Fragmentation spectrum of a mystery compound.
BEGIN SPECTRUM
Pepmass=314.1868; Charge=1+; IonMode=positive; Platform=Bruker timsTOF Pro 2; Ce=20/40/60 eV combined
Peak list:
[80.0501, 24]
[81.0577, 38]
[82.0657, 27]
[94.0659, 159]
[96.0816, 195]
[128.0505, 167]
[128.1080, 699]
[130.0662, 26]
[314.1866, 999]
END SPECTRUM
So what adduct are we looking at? [M+H]+
Mass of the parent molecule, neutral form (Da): 313.1790
Give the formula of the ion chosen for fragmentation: C18H24N3O2+
What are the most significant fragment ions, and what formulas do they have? 128.1080 C7H14NO+; 128.0505 C9H6N+; 96.0816 C6H10N+
Which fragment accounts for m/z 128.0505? C9H6N+
Which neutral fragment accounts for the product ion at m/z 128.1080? C11H10N2O
Elemental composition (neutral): C18H23N3O2
Ring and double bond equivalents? 9
What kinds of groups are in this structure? amide; methoxy; tertiary amine; benzene ring; pyridine; pyrrolidine
Identified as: N-{[(2S,4S)-4-methoxy-1-methylpyrrolidin-2-yl]methyl}-N-methylisoquinoline-1-carboxamide
Which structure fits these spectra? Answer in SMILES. COC1CC(CN(C)C(=O)c2nccc3ccccc23)N(C)C1
